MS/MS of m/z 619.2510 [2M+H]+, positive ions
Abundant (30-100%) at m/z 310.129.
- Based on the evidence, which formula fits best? C15H19NO6
- Which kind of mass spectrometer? Bruker timsTOF Pro 2
- Which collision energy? 20 eV
- Collision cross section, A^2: 234.2
